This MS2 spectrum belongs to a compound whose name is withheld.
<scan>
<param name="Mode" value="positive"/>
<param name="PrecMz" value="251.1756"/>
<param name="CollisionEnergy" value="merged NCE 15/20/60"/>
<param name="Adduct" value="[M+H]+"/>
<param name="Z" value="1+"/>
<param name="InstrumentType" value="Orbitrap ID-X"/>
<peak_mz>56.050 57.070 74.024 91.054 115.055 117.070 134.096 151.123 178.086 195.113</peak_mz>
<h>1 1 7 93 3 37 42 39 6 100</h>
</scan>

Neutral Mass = 250.1681
Diagnostic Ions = 91.054 = benzyl/tropylium
Formula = C14H22N2O2
Smiles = CC(C)(C)OC(=O)NCC(N)Cc1ccccc1
